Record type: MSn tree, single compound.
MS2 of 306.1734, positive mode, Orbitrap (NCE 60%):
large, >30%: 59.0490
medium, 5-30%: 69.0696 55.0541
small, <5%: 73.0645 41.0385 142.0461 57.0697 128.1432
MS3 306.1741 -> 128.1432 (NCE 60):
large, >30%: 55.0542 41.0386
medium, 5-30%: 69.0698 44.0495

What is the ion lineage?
C14H28NO4S+ -(C6H10O4S)-> C8H18N+
Adduct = [M+H]+
Formula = C14H27NO4S
Smiles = COC(=O)C(C)(C)CS(=O)(=O)N1CC(C)CCCC1C
